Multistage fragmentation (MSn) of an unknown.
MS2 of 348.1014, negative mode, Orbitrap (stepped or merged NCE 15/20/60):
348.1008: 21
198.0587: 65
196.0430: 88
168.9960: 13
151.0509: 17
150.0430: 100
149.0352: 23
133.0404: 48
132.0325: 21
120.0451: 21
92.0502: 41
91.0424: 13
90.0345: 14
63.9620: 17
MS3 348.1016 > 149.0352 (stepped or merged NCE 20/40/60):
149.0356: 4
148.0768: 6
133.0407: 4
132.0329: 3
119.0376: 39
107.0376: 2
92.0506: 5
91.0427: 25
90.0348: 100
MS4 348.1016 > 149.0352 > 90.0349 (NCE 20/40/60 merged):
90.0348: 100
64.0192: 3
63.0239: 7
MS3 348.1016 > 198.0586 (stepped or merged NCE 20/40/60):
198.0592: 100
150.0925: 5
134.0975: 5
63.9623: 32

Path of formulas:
C16H18N3O4S- -(C9H13NO2S)-> C7H5N2O2- -(CHNO2)-> C6H4N-
C16H18N3O4S- -(C7H6N2O2)-> C9H12NO2S-
1. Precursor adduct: [M-H]-
2. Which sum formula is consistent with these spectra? C16H19N3O4S
3. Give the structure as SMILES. CN(C)Cc1ccc(S(=O)(=O)n2ccc(C=CC(=O)NO)c2)cc1
4. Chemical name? Resminostat
